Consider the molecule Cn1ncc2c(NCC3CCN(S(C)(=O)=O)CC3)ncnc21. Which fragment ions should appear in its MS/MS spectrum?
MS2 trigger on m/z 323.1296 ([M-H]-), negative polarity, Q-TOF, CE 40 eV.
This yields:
# mass|Intensity (%)|Annotation
93.9967|3|CH4NO2S-
121.0530|5|C5H5N4-
121.0551|5|
148.0629|100|C6H6N5-
245.1516|31|C12H17N6-
CCS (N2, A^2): 175.8
